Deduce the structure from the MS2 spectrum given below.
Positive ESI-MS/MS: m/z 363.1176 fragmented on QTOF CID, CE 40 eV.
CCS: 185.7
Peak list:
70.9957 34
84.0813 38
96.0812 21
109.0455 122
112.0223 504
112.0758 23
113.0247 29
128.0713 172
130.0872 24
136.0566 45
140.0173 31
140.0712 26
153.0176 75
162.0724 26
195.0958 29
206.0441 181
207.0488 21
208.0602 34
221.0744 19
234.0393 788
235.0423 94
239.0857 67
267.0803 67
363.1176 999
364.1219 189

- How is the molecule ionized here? [M+H]+
- Composition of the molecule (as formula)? C18H19FN2O3S
- Predicted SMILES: Cc1nc(Cc2ccc(F)cc2)sc1C(=O)N1CCCC(C(=O)O)C1
- Compound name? 1-{2-[(4-fluorophenyl)methyl]-4-methyl-1,3-thiazole-5-carbonyl}piperidine-3-carboxylic acid
